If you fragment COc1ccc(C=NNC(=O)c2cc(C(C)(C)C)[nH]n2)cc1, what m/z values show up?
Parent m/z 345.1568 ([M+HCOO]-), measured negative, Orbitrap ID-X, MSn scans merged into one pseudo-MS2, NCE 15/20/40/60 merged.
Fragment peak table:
30-100%: m/z 166.0984 [C8H12N3O-] 299.1509 [C16H19N4O2-] 118.0299 [C7H4NO-] 41.9983 [CNO-]
5-30%: m/z 123.0928 [C7H11N2-] 65.0144 [C3HN2-] 150.0798 [C8H10N2O-]
